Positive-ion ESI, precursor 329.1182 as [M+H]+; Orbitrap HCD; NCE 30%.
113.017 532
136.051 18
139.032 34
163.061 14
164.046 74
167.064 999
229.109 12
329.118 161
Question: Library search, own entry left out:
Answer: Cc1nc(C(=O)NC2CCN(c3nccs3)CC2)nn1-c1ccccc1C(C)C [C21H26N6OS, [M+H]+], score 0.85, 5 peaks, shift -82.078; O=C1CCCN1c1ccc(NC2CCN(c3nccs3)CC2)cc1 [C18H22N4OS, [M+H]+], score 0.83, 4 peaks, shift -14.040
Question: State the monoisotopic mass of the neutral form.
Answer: 328.1106
Question: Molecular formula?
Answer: C15H16N6OS
Question: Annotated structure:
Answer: n1c(C(=O)NC2CCN(c3nccs3)CC2)ccc2[nH]cnc12
